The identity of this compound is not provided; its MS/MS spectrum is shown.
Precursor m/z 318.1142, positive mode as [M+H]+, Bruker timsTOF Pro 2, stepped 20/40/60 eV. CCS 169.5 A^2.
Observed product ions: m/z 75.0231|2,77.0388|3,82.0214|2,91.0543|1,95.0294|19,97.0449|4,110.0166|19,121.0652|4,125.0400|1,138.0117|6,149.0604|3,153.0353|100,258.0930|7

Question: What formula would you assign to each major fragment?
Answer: 153.0353 C8H6FO2+; 110.0166 C6H3FO+; 95.0294 C6H4F+
Question: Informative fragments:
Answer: 77.0388 = phenyl
Question: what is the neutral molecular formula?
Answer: C17H16FNO4
Question: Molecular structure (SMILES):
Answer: COC(=O)C(NC(=O)c1cc(F)ccc1OC)c1ccccc1
